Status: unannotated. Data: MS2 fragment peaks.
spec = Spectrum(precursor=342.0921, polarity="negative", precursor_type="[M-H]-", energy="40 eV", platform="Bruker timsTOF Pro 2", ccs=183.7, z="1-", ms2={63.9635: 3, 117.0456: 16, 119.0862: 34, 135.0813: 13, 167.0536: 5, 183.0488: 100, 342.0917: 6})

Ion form [M-H]-; neutral M computed as 342.0921 + 1.0073 = 343.0994.
Taking C17H17N3O3S from the 77 candidates at 10 ppm (+0.9 ppm error, RDBE 11).
Fragment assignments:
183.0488 C9H11O2S-, loss of C8H5N3O
167.0536 C9H11OS-, loss of C8H5N3O2
119.0862 C9H11-, loss of C8H5N3O3S
117.0456 C7H5N2-, loss of C10H11NO3S
63.9635 O2S-, loss of C17H16N3O
Pieces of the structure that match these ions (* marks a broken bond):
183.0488 *S(=O)(=O)c1cccc(C(C)C)c1
119.0862 *c1cccc(C(C)C)c1
With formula C17H17N3O3S, the structure that explains the spectrum is c1(-c2cc(NS(=O)(=O)c3cccc(C(C)C)c3)no2)cccnc1.
